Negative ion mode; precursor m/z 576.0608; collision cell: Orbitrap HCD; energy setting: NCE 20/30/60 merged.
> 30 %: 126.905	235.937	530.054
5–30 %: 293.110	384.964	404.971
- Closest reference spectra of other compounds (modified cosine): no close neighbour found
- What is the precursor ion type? [M+HCOO]-
- Monoisotopic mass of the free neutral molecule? 531.0631
- Elemental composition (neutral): C21H21F3IN3O2
- Give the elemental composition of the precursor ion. C22H22F3IN3O4-
- Which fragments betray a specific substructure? 126.905 = iodide
- Report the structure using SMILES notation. C1CCCNC1C1(O)CN(C(=O)c2ccc(F)c(F)c2Nc2ccc(I)cc2F)C1
- Identified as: Cobimetinib
